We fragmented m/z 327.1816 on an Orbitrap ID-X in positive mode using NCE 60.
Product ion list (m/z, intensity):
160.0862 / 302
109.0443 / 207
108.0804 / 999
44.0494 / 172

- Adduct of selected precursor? [M+H]+
- formula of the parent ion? C18H23N4O2+
- Which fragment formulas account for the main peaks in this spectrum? 160.0862 C9H10N3+; 108.0804 C7H10N+; 44.0494 C2H6N+
- Note: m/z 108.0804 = C7H10N+
- The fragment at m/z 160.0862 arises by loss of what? C9H13NO2
- From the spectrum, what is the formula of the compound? C18H22N4O2
- Substructures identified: amide; alcohol; benzene ring; imidazole
- Give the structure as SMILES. n1c(CO)n(C)c2ccc(NC(=O)CCn3c(C)ccc3C)cc12
